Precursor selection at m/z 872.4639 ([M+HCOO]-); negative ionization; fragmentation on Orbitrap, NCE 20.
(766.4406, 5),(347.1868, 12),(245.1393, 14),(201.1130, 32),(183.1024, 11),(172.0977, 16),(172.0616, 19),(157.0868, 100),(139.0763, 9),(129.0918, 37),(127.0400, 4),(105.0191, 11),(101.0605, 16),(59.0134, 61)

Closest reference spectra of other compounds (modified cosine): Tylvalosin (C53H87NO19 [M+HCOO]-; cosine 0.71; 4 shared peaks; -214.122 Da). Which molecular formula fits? C42H69NO15. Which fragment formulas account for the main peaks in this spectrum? 201.1130 C10H17O4-; 157.0868 C8H13O3-; 129.0918 C7H13O2-; 101.0605 C5H9O2-; 59.0134 C2H3O2-. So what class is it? Organic oxygen compounds > Organooxygen compounds > Carbohydrates and carbohydrate conjugates. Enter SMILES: COC1C(OC(C)=O)CC(=O)OC(C)CC=CC=CC(O)C(C)CC(CC=O)C1OC1OC(C)C(OC2CC(C)(O)C(OC(=O)CC(C)C)C(C)O2)C(N(C)C)C1O. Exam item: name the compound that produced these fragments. josamycin.
